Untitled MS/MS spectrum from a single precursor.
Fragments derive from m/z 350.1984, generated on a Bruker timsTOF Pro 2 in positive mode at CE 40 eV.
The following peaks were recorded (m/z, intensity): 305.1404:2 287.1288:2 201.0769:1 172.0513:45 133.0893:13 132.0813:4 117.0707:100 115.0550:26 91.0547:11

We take [M+H]+, so the intact neutral weighs 350.1984 - 1.0073 = 349.1911 Da.
Within 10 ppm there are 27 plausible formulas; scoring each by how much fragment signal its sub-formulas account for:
C17H24FN5O2 -0.8 ppm, 98%
C18H28N3O2P -2.3 ppm, 98%
C20H23N5O +2.5 ppm, 98%
Coverage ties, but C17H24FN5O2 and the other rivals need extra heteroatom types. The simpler C20H23N5O is right (+2.5 ppm; RDBE 12).
Fragment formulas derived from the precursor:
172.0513 C9H6N3O+, loss of C11H18N2
133.0893 C9H11N+, loss of C11H13N4O
132.0813 C9H10N+, loss of C11H14N4O
117.0707 C9H9+, loss of C11H15N5O
115.0550 C9H7+, loss of C11H17N5O
91.0547 C7H7+, loss of C13H17N5O; benzyl/tropylium
Our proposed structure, CN(C)CCc1ccc(CNC(=O)c2cnn(-c3ccccc3)n2)cc1, matches the formula C20H23N5O.
